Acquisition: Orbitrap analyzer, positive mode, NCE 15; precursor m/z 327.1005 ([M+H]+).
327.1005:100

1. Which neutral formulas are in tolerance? C17H15ClN4O (-0.7 ppm), C12H12F2N6O3 (-2.1 ppm), C20H16F2S (-2.6 ppm); 37 CHNOPSFCl formulas within 5 ppm
2. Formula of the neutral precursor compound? C17H15ClN4O
